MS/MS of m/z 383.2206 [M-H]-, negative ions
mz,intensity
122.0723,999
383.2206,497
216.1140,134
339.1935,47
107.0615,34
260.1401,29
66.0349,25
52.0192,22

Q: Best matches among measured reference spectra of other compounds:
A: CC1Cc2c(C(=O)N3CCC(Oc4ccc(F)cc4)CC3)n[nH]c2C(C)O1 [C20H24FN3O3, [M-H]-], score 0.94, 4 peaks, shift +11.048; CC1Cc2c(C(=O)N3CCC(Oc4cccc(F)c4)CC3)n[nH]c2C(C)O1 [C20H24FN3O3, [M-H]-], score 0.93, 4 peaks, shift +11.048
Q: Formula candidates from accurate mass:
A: C17H37FN2O2S2 (-0.4 ppm), C12H30ClFN10O (+0.6 ppm), C15H31F3N6S (-1.1 ppm), C20H28N6O2 (+1.3 ppm), C17H29FN6O3 (-1.7 ppm); 26 CHNOPSFCl formulas within 5 ppm
Q: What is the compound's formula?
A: C20H28N6O2
Q: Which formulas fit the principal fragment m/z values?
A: 339.1935 C18H23N6O-, 216.1140 C12H14N3O-, 122.0723 C6H8N3-, 107.0615 C6H7N2-
Q: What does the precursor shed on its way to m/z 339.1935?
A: C2H4O
Q: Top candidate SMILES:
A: CC1Cc2c(C(=O)N3CCC(n4nnc5c4CCCC5)CC3)n[nH]c2C(C)O1
Q: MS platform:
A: Orbitrap ID-X, MSn scans merged into one pseudo-MS2
Q: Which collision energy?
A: merged NCE 20/40/45/60
